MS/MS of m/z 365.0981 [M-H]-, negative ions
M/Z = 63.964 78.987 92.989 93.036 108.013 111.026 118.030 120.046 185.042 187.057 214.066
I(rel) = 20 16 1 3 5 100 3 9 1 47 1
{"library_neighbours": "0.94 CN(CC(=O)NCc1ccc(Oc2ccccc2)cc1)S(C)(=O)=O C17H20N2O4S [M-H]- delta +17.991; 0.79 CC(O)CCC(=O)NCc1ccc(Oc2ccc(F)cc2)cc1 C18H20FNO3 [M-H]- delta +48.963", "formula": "C17H19FN2O4S", "fragments": "187.057 C12H8FO-; 111.026 C6H4FO-; 63.964 O2S-", "smiles": "O=S(C)(=O)N(C)CC(=O)NCc1ccc(Oc2ccc(F)cc2)cc1", "instrument": "Bruker timsTOF Pro 2", "collision_energy": "60 eV", "ccs": "192.0"}
